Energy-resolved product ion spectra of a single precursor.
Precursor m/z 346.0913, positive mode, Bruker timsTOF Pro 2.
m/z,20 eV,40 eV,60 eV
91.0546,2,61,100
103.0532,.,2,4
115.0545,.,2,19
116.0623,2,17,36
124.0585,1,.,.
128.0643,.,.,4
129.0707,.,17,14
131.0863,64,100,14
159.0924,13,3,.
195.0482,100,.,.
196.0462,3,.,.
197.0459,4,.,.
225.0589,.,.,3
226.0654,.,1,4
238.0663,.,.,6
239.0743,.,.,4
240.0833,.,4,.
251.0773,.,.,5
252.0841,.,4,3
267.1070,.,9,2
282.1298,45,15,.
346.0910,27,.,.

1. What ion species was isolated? [M+H-NH3]+
2. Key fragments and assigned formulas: 116.0623 C9H8+, 115.0545 C9H7+, 91.0546 C7H7+
3. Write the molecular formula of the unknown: C18H19FN2O3S
4. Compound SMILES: CN(c1c(F)cccc1C(N)=O)S(=O)(=O)c1ccc2c(c1)CCCC2
5. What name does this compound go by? 3-fluoro-2-(N-methyl-5,6,7,8-tetrahydronaphthalene-2-sulfonamido)benzamide
